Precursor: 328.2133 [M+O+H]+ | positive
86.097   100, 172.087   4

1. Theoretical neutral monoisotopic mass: 311.2110
2. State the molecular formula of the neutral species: C18H25N5
3. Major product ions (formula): 172.087 C10H10N3+, 86.097 C5H12N+
4. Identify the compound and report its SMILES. CN(c1ccccc1)c1cc(N2CCC(CCN)CC2)ncn1
5. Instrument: Bruker timsTOF Pro 2
6. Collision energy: 60 eV
7. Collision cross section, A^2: 173.6
